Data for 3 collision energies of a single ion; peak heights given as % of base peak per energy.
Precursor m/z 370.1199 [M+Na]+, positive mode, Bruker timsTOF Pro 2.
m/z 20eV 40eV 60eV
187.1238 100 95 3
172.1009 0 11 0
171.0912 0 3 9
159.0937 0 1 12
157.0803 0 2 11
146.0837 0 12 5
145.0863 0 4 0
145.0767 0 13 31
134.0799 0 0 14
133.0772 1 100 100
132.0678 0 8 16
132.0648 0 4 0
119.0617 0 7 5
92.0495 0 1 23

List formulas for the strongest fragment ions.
146.0837 C9H10N2+, 133.0772 C8H9N2+, 132.0678 C8H8N2+, 92.0495 C6H6N+
Neutral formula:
C17H21N3O3S
What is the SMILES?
C1CN(S(=O)(=O)c2c(C)noc2C)c2ccccc2N1CC1CC1
Identity:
1-(cyclopropylmethyl)-4-[(3,5-dimethyl-1,2-oxazol-4-yl)sulfonyl]-1,2,3,4-tetrahydroquinoxaline
